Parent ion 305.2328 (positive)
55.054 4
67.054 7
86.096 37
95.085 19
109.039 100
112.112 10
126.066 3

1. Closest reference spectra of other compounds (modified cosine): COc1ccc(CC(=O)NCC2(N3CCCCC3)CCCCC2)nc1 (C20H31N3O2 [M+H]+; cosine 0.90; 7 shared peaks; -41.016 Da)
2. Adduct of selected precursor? [M+H]+
3. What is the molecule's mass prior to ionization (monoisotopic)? 304.2263
4. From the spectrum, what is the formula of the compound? C17H28N4O
5. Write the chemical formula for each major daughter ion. 109.039 C5H5N2O+; 95.085 C7H11+; 86.096 C5H12N+
6. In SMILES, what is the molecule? Cc1[nH]ncc1C(=O)NCC1(N2CCCCC2)CCCCC1
7. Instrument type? Orbitrap ID-X
8. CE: 60% (normalized)
